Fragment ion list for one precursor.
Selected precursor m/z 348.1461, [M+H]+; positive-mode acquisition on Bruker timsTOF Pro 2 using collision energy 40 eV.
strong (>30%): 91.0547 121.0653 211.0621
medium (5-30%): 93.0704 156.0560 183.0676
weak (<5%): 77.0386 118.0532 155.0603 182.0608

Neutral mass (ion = [M+H]+): 348.1461 - 1.0073 = 347.1388 Da.
formula_candidates=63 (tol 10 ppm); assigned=C19H17N5O2; error=+1.7 ppm; rdbe=14
Interpretation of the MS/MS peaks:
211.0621 C11H7N4O+, loss of C8H11NO
183.0676 C10H7N4+, loss of C9H11NO2
156.0560 C9H6N3+, loss of C10H12N2O2
121.0653 C8H9O+, loss of C11H9N5O
93.0704 C7H9+, loss of C12H9N5O2
91.0547 C7H7+, loss of C12H11N5O2; benzyl/tropylium
Suggested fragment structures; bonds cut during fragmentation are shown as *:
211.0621 *C(=O)c1ccc(-n2ncc(C#N)c2N)cc1
183.0676 *c1ccc(-n2ncc(C#N)c2N)cc1
156.0560 *c1ccc(-n2ncc(*)c2N)cc1
121.0653 *Cc1ccccc1OC
The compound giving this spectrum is 4-(5-amino-4-cyano-1H-pyrazol-1-yl)-N-[(2-methoxyphenyl)methyl]benzamide, C19H17N5O2, SMILES COc1ccccc1CNC(=O)c1ccc(-n2ncc(C#N)c2N)cc1.
Isomers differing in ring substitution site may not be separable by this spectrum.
